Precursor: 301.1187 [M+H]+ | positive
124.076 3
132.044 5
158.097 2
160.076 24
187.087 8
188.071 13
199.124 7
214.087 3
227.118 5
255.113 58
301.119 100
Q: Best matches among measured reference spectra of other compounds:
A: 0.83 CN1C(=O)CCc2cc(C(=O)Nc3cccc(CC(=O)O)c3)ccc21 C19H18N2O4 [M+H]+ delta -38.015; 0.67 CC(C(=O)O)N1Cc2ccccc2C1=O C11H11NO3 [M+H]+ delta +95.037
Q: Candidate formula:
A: C16H16N2O4
Q: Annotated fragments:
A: 255.113 C15H15N2O2+; 227.118 C14H15N2O+; 199.124 C13H15N2+; 187.087 C11H11N2O+; 132.044 C8H6NO+
Q: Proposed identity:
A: 2-[3-(2-cyclopropyl-4-methyl-1,3-oxazole-5-amido)phenyl]acetic acid
Q: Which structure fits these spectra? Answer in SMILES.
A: Cc1nc(C2CC2)oc1C(=O)Nc1cccc(CC(=O)O)c1
Q: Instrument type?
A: Bruker timsTOF Pro 2
Q: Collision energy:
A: 20 eV
Q: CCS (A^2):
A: 162.9
